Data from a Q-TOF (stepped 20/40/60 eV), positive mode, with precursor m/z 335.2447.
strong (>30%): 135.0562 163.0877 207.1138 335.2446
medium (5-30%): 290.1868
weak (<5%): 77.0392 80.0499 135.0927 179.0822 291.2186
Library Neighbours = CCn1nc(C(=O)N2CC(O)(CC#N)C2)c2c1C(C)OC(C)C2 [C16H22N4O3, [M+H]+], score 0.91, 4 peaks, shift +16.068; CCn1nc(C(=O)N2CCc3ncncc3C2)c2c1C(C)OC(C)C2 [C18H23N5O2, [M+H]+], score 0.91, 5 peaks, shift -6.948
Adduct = [M+H]+
Candidate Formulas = C18H30N4O2 (+1.6 ppm), C16H35N2O3P (-3.3 ppm), C18H35FO2S (+9.7 ppm); 14 CHNOPSFCl formulas within 10 ppm
Formula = C18H30N4O2
Groups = amide; tertiary amine; piperidine; pyrazole
Smiles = CCn1nc2c(c1C(=O)N1CCC(N(C)C)CC1)CC(C)OC2C
